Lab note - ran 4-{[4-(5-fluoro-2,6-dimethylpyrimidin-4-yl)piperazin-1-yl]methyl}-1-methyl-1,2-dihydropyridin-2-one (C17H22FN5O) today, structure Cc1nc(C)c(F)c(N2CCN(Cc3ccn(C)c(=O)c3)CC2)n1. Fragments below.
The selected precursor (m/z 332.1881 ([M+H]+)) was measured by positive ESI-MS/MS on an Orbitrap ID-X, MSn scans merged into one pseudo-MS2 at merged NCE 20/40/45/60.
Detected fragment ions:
332.1883; I=61 [C17H23FN5O+] | 194.1087; I=13 [C10H13FN3+] | 168.0931; I=100 [C8H11FN3+] | 148.0756; I=7 [C9H10NO+] | 141.0822; I=8 | 125.0508; I=25 [C6H6FN2+] | 84.0243; I=13 | 42.0338; I=11 [C2H4N+]
